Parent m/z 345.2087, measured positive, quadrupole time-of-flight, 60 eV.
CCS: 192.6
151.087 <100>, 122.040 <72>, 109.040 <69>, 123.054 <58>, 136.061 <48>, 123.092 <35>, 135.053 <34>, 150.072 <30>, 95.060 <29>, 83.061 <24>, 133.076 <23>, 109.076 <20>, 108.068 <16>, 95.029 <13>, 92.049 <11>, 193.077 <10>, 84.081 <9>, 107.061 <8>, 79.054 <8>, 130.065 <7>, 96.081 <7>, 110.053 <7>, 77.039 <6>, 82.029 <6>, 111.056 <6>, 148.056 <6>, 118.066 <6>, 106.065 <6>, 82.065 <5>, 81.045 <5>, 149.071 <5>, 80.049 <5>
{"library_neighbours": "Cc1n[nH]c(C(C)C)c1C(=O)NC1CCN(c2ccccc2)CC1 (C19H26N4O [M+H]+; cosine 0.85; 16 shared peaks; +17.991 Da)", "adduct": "[M+H]+", "formula": "C19H25FN4O", "fragments": "151.087 C8H11N2O+; 123.092 C7H11N2+; 123.054 C6H7N2O+; 122.040 C7H5FN+; 109.040 C5H5N2O+", "smiles": "Cc1n[nH]c(C(C)C)c1C(=O)N1CCC(Nc2ccccc2F)CC1"}
